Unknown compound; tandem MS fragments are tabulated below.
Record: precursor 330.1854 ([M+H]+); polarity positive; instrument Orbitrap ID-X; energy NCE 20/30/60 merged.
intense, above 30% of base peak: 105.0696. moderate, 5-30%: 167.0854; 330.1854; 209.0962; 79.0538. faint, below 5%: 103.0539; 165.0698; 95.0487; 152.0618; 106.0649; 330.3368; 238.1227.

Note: [M+H]+ assumed; M = 330.1854 - 1.0073 = 329.1781 Da.
Formula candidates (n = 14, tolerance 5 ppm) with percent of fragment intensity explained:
C15H25ClFN5 -0.4 ppm, 78%
C23H23NO +0.5 ppm, 100%
C13H21F2N7O +1.7 ppm, 80%
C15H27N3O3S +2.5 ppm, 74%
C20H24FNO2 -3.0 ppm, 100%
Parsimony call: C23H23NO (+0.5 ppm, RDBE 13) beats C20H24FNO2, which covers the fragments equally but needs more heteroatom kinds.
Product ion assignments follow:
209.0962 C15H13O+, loss of C8H11N
167.0854 C13H11+, loss of C10H13NO
105.0696 C8H9+, loss of C15H15NO
103.0539 C8H7+, loss of C15H17NO
79.0538 C6H7+, loss of C17H17NO
Pieces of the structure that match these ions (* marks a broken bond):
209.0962 *C(=O)CC(c1ccccc1)c1ccccc1
167.0854 *C(c1ccccc1)c1ccccc1
105.0696 *Cc1ccc(C)cc1
103.0539 *Cc1ccc(C)cc1
Identified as Cc1ccc(CNC(=O)CC(c2ccccc2)c2ccccc2)cc1 (molecular formula C23H23NO).
